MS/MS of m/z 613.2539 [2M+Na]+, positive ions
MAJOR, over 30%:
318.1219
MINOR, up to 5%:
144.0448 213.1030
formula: C17H17N3O2
groups: amide; benzene ring; indole; pyrrolidine
smiles: c12ccccc1cc(C(=O)N1CCCC1c1cc(C)on1)[nH]2
instrument: Bruker timsTOF Pro 2
collision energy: 40 eV
ccs: 230.6
